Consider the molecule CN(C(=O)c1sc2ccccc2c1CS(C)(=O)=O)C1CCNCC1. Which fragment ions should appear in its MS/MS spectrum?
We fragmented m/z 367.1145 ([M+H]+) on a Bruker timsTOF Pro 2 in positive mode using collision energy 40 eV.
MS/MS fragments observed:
# major
84.082 [C5H10N+], 175.022 [C10H7OS+], 191.017, 204.049 [C11H10NOS+]
# moderate
147.027 [C9H7S+], 202.033 [C11H8NOS+], 252.999 [C11H9O3S2+], 287.123 [C16H19N2OS+]
# minor
82.066 [C5H8N+], 135.027 [C8H7S+], 161.007 [C9H5OS+], 174.014 [C10H6OS+]
